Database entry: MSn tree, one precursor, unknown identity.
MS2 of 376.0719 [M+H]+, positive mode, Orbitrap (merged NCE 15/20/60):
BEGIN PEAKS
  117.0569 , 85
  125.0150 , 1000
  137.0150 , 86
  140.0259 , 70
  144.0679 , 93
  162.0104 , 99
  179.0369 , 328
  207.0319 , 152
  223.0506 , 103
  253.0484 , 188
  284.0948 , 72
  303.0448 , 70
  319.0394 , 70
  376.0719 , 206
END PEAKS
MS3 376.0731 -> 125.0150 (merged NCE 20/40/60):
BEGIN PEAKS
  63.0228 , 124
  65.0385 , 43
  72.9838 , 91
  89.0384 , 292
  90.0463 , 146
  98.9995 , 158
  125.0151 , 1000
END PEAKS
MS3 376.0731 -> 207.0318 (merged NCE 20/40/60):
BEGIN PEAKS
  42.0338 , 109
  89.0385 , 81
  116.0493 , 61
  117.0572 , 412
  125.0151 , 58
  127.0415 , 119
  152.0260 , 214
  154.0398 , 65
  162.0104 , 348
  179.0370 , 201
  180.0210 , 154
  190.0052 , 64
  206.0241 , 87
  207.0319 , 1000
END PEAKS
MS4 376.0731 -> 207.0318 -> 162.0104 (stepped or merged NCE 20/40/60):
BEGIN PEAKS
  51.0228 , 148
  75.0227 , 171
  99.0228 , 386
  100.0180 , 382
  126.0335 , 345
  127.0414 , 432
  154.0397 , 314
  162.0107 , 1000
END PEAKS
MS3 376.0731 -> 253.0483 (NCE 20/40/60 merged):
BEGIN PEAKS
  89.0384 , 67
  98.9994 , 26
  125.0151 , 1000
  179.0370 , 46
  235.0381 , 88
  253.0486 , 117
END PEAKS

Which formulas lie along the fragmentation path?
C17H16Cl2N5O+ -(C10H10ClN5O)-> C7H6Cl+
{"formula": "C17H15Cl2N5O", "smiles": "Cc1ccc(NC(=O)c2nnn(Cc3ccccc3Cl)c2N)c(Cl)c1"}
